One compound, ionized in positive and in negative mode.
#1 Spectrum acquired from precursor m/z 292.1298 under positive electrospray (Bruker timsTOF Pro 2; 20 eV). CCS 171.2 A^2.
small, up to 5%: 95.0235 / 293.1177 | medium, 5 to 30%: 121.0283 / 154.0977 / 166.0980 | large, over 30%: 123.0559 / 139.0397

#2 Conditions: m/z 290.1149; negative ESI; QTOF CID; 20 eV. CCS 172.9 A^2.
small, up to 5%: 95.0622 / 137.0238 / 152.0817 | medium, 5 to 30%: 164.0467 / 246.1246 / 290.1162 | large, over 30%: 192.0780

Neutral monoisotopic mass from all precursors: 291.1225 from 292.1298 as [M+H]+; 291.1222 from 290.1149 as [M-H]-.
Molecular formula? C14H17N3O4
Annotate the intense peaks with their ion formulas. from the [M+H]+ precursor, 166.0980 C8H12N3O+; 154.0977 C7H12N3O+; 139.0397 C7H7O3+; 123.0559 C6H7N2O+; 121.0283 C7H5O2+
Please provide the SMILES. CCn1cc(C(=O)N(C)Cc2cc(C(=O)O)c(C)o2)cn1
Known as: 5-{[1-(1-ethyl-1H-pyrazol-4-yl)-N-methylformamido]methyl}-2-methylfuran-3-carboxylic acid
